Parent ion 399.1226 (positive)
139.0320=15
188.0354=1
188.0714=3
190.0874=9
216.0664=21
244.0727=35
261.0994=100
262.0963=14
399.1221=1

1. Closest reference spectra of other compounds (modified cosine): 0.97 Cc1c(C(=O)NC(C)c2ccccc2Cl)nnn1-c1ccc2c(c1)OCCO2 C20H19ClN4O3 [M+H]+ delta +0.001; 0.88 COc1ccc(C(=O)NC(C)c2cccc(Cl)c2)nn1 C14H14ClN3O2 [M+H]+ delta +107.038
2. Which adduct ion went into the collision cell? [M+H]+
3. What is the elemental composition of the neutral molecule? C20H19ClN4O3
4. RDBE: 13
5. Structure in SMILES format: Cc1c(C(=O)NC(C)c2cccc(Cl)c2)nnn1-c1ccc2c(c1)OCCO2
6. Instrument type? Bruker timsTOF Pro 2
7. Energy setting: 20 eV
8. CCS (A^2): 203.2
